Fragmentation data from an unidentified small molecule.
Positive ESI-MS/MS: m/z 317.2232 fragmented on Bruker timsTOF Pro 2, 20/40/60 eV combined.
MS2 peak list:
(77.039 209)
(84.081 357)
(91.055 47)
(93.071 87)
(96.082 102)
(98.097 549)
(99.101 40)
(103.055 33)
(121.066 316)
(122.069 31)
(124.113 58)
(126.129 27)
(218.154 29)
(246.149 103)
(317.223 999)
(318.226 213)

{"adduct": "[M+H]+", "neutral_losses": "C4H9N (pyrrolidine) to 246.149", "formula": "C19H28N2O2", "smiles": "CC(Oc1ccccc1)C(=O)N1CCC(CN2CCCC2)CC1", "name": "2-phenoxy-1-{4-[(pyrrolidin-1-yl)methyl]piperidin-1-yl}propan-1-one"}
